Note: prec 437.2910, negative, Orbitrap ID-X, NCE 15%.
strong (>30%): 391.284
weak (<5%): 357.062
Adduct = [M+HCOO]-
Candidate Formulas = C24H40O4 (+0.4 ppm), C22H42F2OS (+0.9 ppm), C22H45FS2 (-4.8 ppm); 11 CHNOPSFCl formulas within 5 ppm
Formula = C24H40O4
Fragments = 391.284 C24H39O4-
Neutral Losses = CH2O2 (formic acid from the adduct) to 391.284
Np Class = Terpenoids; Steroids
Smiles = CC(CCC(=O)O)C1CCC2C3CCC4CC(O)CCC4(C)C3CC(O)C12C
Name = Deoxycholic acid
Reported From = Homo sapiens
